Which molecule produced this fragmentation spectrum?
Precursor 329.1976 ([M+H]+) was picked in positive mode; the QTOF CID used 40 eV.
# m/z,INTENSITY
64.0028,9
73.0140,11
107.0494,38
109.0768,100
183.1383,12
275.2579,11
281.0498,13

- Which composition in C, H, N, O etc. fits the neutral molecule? C18H24N4O2
- 2D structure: CCOc1ccc(C2CC2NC(=O)NC(C)c2cnn(C)c2)cc1
